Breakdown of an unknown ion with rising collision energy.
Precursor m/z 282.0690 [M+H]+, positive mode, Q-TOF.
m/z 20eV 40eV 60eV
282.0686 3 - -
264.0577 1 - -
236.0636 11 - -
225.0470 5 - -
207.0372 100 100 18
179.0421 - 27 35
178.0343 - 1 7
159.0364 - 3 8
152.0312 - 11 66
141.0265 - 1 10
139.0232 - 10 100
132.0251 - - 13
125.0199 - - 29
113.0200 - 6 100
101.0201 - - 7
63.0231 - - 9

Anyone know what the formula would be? C12H9F2N3O3. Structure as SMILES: O=C(O)CNC(=O)c1ccn(-c2c(F)cccc2F)n1. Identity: 2-{[1-(2,6-difluorophenyl)-1H-pyrazol-3-yl]formamido}acetic acid.
